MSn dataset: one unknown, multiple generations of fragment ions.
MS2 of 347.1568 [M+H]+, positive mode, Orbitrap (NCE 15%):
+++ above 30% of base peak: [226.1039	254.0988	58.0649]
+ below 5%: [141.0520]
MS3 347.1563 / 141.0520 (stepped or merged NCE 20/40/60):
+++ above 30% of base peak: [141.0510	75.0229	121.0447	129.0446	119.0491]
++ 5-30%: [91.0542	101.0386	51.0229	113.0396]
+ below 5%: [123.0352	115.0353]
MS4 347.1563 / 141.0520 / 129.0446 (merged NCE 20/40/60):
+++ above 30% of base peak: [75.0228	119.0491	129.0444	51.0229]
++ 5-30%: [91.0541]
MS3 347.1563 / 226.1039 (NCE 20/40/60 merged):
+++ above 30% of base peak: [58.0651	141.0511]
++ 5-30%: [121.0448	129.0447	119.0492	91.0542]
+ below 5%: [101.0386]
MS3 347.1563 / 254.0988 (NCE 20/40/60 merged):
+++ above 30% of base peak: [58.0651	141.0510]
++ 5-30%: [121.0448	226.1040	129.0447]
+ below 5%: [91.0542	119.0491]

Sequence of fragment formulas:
C19H21F2N2O2+, minus C11H14N2O2 gives C8H7F2+
C19H21F2N2O2+, minus C7H7NO gives C12H14F2NO+
C19H21F2N2O2+, minus C6H7N gives C13H14F2NO2+
{"formula": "C19H20F2N2O2", "smiles": "CC(C(=O)NC(C)(C)C(=O)Nc1ccccc1)c1c(F)cccc1F"}
